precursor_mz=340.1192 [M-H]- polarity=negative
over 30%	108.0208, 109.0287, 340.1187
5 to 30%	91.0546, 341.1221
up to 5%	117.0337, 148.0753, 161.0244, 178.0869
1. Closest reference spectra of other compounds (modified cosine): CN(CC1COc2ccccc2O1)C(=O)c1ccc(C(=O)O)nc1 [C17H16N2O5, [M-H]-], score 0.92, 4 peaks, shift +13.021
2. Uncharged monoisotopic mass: 341.1263
3. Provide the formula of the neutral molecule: C19H19NO5
4. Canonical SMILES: CN(CC1COc2ccccc2O1)C(=O)Cc1cccc(C(=O)O)c1
5. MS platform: Bruker timsTOF Pro 2
6. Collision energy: 20/40/60 eV combined
7. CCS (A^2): 202.0
